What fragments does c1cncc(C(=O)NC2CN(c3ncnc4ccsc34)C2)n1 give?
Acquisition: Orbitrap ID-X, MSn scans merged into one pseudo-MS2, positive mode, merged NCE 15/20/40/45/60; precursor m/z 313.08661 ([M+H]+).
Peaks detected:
56.04940[0.10],64.01807[0.02],97.03951[0.08],110.00577[0.02],
125.03439[0.04],135.00103[0.09],136.00889[0.04],137.01673[0.03],
152.02751[0.03],162.06606[0.04],164.02760[0.27],165.03553[0.03],
190.04328[0.44],233.04922[0.20],295.07608[0.02],313.08649[1.00]
